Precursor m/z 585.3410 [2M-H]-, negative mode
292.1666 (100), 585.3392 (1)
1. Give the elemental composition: C15H23N3O3
2. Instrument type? Bruker timsTOF Pro 2
3. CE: 20 eV
4. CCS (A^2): 236.8
